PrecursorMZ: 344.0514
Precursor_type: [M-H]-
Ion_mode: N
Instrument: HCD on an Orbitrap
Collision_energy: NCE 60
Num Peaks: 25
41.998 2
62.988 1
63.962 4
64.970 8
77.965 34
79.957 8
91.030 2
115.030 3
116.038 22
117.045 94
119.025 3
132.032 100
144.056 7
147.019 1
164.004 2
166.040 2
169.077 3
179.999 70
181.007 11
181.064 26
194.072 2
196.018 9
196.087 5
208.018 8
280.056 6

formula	C13H13F2N3O4S
fragments	280.056 C12H11FN3O2S-, 117.045 C7H5N2-, 116.038 C7H4N2-, 79.957 O3S-, 77.965 NO2S-, 64.970 HO2S-, 63.962 O2S-
groups	carboxylic acid, sulfonamide, pyridine, piperidine
smiles	O=C(O)C1CN(S(=O)(=O)c2c[nH]c3ncccc23)CCC1(F)F
